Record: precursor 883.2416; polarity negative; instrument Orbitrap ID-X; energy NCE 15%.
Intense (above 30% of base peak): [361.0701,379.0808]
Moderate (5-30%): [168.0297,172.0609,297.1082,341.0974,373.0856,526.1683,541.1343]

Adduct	[M-H]-
Formula	C41H44N2O20
Smiles	COc1cccc2c1C(=O)c1c(O)c3c(c(O)c1C2=O)CC(O)(C(C)=O)CC3OC1CC(NC(=O)OCc2ccc(OC3OC(CO)C(O)C(O)C3O)c([N+](=O)[O-])c2)C(O)C(C)O1
Name	Daun02
